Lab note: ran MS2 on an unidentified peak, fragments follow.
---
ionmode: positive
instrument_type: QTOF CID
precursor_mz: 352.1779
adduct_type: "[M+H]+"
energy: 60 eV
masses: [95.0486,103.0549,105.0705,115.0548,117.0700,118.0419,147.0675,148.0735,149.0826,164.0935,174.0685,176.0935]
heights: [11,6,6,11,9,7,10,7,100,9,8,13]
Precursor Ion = C19H22N5O2+
Formula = C19H21N5O2
Groups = benzene ring; pyrrolidine
Smiles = C1COc2cc(C3CCCN3c3ccc4nnc(CC)n4n3)ccc2O1
